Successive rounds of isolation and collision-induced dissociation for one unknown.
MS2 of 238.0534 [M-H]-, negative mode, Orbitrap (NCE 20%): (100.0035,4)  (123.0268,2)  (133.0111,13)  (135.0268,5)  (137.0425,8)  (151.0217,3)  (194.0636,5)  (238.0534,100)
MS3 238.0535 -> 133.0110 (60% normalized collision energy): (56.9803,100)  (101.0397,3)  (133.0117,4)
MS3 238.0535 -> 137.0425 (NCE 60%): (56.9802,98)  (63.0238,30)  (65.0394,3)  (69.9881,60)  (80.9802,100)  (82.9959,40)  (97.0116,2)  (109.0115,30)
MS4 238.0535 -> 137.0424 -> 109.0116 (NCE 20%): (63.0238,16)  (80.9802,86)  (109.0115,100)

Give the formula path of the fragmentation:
C11H12NO3S- -(C3H7NO3)-> C8H5S-
C11H12NO3S- -(C3H3NO3)-> C8H9S- -(C2H4)-> C6H5S-
Formula	C11H13NO3S
Smiles	O=C(O)CNC(=O)c1cc2c(s1)CCCC2
Name	2-(4,5,6,7-tetrahydro-1-benzothiophen-2-ylformamido)acetic acid
